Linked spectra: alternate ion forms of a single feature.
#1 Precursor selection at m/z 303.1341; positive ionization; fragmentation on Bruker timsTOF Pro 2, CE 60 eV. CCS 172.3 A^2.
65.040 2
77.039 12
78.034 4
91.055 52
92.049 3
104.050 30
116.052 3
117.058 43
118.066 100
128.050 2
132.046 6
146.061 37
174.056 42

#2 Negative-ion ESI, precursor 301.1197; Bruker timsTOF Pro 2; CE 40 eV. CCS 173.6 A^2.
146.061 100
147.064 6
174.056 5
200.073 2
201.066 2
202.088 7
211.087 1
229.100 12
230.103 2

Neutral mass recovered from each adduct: 302.1268 from 303.1341 as [M+H]+; 302.1270 from 301.1197 as [M-H]-.
1. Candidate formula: C16H18N2O4
2. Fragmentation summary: from the [M-H]- precursor, 229.100 C13H13N2O2-; 202.088 C12H12NO2-; 174.056 C10H8NO2-; 146.061 C9H8NO-
3. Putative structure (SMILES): O=C(O)CCN(C(=O)c1ccc2c(c1)CCC(=O)N2)C1CC1
4. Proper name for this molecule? 3-[N-cyclopropyl-1-(2-oxo-1,2,3,4-tetrahydroquinolin-6-yl)formamido]propanoic acid
